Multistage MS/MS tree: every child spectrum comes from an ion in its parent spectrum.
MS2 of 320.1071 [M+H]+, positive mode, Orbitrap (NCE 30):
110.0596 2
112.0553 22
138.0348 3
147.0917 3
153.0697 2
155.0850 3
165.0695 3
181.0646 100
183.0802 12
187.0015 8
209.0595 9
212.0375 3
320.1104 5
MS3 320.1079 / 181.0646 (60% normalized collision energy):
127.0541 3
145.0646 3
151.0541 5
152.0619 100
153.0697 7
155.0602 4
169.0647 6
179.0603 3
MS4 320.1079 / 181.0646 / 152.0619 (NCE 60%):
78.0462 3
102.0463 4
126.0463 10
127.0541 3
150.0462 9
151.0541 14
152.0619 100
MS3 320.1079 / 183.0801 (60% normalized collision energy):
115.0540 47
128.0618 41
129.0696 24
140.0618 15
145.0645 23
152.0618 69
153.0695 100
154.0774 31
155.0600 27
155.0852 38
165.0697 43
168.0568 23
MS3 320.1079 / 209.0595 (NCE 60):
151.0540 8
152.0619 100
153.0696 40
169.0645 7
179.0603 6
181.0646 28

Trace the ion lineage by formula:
C20H15FNO2+, minus C7H6FNO gives C13H9O+, minus CHO gives C12H8+
C20H15FNO2+, minus C7H4FNO gives C13H11O+
C20H15FNO2+, minus C6H6FN gives C14H9O2+
What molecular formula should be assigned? C20H14FNO2. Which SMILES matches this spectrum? O=C(Cc1coc2ccc3ccccc3c12)Nc1ccccc1F.
